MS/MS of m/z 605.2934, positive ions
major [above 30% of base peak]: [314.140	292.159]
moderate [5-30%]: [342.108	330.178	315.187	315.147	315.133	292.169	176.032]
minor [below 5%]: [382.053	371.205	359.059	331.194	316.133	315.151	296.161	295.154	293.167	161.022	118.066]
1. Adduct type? [2M+Na]+
2. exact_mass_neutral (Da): 291.1518
3. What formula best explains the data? C14H21N5S
4. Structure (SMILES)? Cc1nn(C)cc1CNc1nnc(CC2CCCC2)s1
5. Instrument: Bruker timsTOF Pro 2
6. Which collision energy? stepped 20/40/60 eV
7. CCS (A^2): 247.6
